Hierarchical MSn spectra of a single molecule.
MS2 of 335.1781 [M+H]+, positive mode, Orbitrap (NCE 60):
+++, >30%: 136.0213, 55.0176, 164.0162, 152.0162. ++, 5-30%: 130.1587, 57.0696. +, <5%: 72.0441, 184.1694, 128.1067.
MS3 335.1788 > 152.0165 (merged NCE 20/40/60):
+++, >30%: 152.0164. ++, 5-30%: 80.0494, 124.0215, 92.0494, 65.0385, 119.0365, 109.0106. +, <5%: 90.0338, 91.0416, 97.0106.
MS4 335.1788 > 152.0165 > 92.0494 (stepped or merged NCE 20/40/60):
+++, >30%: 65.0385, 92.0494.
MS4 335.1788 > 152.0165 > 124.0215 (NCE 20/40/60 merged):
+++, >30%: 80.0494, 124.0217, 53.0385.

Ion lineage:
C18H27N2O2S+ -(C11H21NO)-> C7H6NOS+ -(COS)-> C6H6N+
C18H27N2O2S+ -(C11H21NO)-> C7H6NOS+ -(CO)-> C6H6NS+
Determine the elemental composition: C18H26N2O2S
Identify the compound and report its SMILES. CCCCN(CCCC)C(=O)CCn1c(=O)sc2ccccc21
